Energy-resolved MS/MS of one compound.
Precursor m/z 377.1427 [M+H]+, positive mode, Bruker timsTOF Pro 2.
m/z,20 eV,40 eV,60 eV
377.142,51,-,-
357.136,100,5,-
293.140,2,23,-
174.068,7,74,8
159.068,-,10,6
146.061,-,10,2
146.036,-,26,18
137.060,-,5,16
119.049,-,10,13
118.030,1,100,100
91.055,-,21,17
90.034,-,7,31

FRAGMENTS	357.136 C18H18FN4O3+; 293.140 C17H17N4O+; 137.060 C8H9O2+; 119.049 C8H7O+
FORMULA	C18H18F2N4O3
SMILES	CCn1nnc2cc(C(=O)NCc3ccc(OC(F)F)c(OC)c3)ccc21
NAME	N-{[4-(difluoromethoxy)-3-methoxyphenyl]methyl}-1-ethyl-1H-1,2,3-benzotriazole-5-carboxamide
